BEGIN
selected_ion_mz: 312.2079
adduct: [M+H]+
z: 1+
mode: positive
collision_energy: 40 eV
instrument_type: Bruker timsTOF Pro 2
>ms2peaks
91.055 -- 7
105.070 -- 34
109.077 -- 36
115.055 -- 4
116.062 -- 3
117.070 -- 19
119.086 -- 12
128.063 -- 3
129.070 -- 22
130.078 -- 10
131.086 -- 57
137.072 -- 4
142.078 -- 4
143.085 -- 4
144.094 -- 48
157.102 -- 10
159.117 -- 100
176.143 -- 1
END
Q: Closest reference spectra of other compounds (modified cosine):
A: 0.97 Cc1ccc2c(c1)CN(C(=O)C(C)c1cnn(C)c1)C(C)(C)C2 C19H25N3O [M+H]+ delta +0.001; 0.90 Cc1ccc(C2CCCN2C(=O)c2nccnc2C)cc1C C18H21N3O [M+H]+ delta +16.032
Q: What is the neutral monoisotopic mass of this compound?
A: 311.1998
Q: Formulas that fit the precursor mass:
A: C19H25N3O (+2.8 ppm), C13H27F2N3O3 (-4.6 ppm), C16H29N3OS (-8.1 ppm); 15 CHNOPSFCl formulas within 10 ppm
Q: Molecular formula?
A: C19H25N3O
Q: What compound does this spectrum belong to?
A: 2-(1-methyl-1H-pyrazol-4-yl)-1-(3,3,5-trimethyl-1,2,3,4-tetrahydroisoquinolin-2-yl)propan-1-one
Q: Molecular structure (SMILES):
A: C(C)(C(=O)N1Cc2cccc(C)c2CC1(C)C)c1cnn(C)c1
